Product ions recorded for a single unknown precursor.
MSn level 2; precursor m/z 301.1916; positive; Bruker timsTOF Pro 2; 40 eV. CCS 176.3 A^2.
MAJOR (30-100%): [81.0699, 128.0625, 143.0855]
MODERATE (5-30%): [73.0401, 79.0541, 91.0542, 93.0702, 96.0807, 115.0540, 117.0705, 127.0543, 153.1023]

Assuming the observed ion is [M+H]+, M is 301.1916 - 1.0073 = 300.1843 Da.
Got 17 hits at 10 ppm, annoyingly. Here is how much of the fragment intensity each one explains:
C18H24N2O2 +1.8 ppm, 100%
C8H22F2N8O2 +3.1 ppm, 58%
C11H21FN8O +7.0 ppm, 70%
Best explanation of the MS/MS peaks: C18H24N2O2 (+1.8 ppm, RDBE 8).
Interpreting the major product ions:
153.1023 C8H13N2O+, loss of C10H12O
143.0855 C11H11+, loss of C7H14N2O2
128.0625 C10H8+, loss of C8H17N2O2
127.0543 C10H7+, loss of C8H18N2O2
117.0705 C9H9+, loss of C9H16N2O2
115.0540 C9H7+, loss of C9H18N2O2
91.0542 C7H7+, loss of C11H18N2O2; benzyl/tropylium
81.0699 C6H9+, loss of C12H16N2O2
79.0541 C6H7+, loss of C12H18N2O2
Fragments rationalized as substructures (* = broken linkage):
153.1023 *CNC(=O)NC1CC=CCC1
91.0542 *C(*)c1ccccc1
81.0699 *C1CC=CCC1
It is 1-(cyclohex-3-en-1-yl)-3-{[(2S,3R)-2-phenyloxolan-3-yl]methyl}urea, C18H24N2O2; SMILES string O=C(NCC1CCOC1c1ccccc1)NC1CC=CCC1.
Isomers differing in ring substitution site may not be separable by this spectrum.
